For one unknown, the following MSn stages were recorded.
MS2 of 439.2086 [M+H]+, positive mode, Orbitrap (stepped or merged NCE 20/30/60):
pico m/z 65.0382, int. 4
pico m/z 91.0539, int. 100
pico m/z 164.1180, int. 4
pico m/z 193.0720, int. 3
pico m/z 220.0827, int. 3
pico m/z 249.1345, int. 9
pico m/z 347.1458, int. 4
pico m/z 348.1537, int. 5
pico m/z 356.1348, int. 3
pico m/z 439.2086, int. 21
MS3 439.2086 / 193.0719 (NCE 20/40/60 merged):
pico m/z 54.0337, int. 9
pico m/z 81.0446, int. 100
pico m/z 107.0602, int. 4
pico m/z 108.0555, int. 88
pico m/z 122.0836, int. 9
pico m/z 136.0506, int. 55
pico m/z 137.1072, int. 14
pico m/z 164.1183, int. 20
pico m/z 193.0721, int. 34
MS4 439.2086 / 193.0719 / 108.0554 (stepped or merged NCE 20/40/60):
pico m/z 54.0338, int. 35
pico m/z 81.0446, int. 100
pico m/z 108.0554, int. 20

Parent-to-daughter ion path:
C22H27N6O4+, minus C14H18N2O2 gives C8H9N4O2+
{"formula": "C22H26N6O4", "smiles": "O=C(CN1N=C(C(C)(C)C)Cn2c1nc1c2c(=O)n(C)c(=O)n1C)OCc1ccccc1"}
